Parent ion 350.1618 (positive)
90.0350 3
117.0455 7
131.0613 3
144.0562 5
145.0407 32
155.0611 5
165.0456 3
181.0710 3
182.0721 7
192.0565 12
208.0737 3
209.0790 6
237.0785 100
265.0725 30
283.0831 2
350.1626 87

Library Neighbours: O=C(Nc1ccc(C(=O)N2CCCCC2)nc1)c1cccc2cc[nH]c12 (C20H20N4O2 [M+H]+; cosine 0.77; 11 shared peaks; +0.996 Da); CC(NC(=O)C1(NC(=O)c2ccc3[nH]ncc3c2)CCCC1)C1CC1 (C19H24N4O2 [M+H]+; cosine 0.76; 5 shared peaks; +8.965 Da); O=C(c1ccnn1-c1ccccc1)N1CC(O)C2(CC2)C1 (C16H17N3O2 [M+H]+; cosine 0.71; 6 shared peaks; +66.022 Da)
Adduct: [M+H]+
Formula: C19H19N5O2
Fragments: 265.0725 C14H9N4O2+; 237.0785 C13H9N4O+; 145.0407 C8H5N2O+
Groups: amide; benzene ring; pyridine; piperidine; pyrazole
Name: N-[6-(piperidine-1-carbonyl)pyridin-3-yl]-1H-indazole-7-carboxamide
Smiles: O=C(Nc1ccc(C(=O)N2CCCCC2)nc1)c1cccc2cn[nH]c12
Instrument: Bruker timsTOF Pro 2
Collision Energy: 20/40/60 eV combined
Ccs: 189.0
